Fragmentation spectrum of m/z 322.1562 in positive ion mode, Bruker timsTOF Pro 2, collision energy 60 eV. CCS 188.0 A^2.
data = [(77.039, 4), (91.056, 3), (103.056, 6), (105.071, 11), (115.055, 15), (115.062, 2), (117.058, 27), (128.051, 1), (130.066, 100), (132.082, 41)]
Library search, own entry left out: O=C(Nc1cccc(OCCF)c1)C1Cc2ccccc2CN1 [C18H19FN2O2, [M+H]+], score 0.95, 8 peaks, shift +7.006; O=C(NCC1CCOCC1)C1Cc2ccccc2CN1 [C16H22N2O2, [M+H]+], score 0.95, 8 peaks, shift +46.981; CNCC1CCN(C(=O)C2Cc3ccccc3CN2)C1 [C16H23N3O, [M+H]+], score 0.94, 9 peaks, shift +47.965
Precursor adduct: [M+H]+
Composition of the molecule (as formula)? C19H19N3O2
Determine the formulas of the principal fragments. 132.082 C9H10N+, 130.066 C9H8N+, 117.058 C8H7N+, 115.055 C9H7+, 105.071 C8H9+, 103.056 C8H7+, 77.039 C6H5+
Diagnostic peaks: 91.056 = benzyl/tropylium; 77.039 = phenyl
Canonical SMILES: O=C1CCc2ccc(NC(=O)C3Cc4ccccc4CN3)cc2N1
